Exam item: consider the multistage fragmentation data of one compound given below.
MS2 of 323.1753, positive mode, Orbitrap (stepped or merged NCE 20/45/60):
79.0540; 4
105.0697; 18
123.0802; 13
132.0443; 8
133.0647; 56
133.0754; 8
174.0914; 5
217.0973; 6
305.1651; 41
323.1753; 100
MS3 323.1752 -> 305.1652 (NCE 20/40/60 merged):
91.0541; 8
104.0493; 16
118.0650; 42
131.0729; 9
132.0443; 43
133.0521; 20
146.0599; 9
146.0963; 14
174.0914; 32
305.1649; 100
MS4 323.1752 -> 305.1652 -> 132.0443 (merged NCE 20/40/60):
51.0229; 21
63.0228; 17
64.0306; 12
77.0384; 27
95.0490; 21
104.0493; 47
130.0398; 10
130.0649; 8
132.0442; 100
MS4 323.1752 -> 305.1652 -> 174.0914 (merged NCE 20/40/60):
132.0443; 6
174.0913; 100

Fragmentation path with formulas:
C20H23N2O2+ -(H2O)-> C20H21N2O+ -(C12H15N)-> C8H6NO+
C20H23N2O2+ -(H2O)-> C20H21N2O+ -(C9H9N)-> C11H12NO+
Which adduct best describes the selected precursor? [M+H]+. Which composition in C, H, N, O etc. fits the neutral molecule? C20H22N2O2. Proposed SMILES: Cc1cc(C)cc(C(=O)Nc2cccc(N3CCCCC3=O)c2)c1. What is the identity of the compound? 3,5-dimethyl-N-[3-(2-oxopiperidin-1-yl)phenyl]benzamide.
